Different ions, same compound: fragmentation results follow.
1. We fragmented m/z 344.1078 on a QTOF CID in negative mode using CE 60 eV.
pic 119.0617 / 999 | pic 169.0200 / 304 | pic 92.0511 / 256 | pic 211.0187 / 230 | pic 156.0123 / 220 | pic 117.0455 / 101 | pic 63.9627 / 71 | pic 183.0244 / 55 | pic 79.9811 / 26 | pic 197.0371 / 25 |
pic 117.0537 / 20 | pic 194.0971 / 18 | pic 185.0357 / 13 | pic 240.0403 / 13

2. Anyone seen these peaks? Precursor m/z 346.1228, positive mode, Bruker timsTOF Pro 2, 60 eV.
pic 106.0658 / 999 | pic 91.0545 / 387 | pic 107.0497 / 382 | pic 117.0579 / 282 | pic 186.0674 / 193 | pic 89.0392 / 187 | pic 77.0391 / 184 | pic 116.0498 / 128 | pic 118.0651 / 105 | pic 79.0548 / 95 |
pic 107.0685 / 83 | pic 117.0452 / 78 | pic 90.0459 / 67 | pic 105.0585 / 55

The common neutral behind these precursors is 345.1151 from 344.1078 as [M-H]-; 345.1155 from 346.1228 as [M+H]+.
Formula	C17H19N3O3S
Fragments	from the [M+H]+ precursor, 117.0579 C8H7N+; 106.0658 C7H8N+; 91.0545 C7H7+; 89.0392 C7H5+; 77.0391 C6H5+
Smiles	NS(=O)(=O)c1ccc(CNC(=O)N2CCC2c2ccccc2)cc1
